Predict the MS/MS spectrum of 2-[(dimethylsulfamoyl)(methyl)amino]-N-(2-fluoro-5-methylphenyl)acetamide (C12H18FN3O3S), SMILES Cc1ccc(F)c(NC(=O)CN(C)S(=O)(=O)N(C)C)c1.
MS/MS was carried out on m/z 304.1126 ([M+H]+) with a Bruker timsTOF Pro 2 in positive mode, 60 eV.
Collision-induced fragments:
{"ms2": [[77.039, 44], [95.030, 17], [97.045, 100], [104.050, 15], [108.012, 26], [109.045, 4], [124.056, 50], [138.072, 7]]}
Collision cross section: 165.1
